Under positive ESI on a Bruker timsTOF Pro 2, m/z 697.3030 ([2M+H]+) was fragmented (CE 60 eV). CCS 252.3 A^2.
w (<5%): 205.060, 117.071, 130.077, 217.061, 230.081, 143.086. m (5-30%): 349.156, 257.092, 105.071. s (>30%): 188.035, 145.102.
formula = C21H20N2O3
smiles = Cc1ccc(C2CCCN2C(=O)c2ccc3c(c2)C(=O)N(C)C3=O)cc1
